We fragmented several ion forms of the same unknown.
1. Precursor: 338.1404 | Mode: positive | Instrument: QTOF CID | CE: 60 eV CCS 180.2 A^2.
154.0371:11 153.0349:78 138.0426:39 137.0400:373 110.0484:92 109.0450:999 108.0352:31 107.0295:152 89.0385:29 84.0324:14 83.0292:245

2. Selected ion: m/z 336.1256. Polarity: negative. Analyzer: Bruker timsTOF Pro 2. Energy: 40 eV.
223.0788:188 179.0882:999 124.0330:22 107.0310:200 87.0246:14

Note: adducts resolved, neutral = 337.1331 from 338.1404 as [M+H]+, 337.1329 from 336.1256 as [M-H]-.
FORMULA	C17H20FNO5
FRAGMENTS	from the [M+H]+ precursor, 153.0349 C8H6FO2+, 137.0400 C8H6FO+, 109.0450 C7H6F+, 107.0295 C7H4F+
SMILES	c1(F)ccc(C(=O)N2CCOCC2C(=O)O)cc1COCC1CC1
NAME	4-{3-[(cyclopropylmethoxy)methyl]-4-fluorobenzoyl}morpholine-3-carboxylic acid
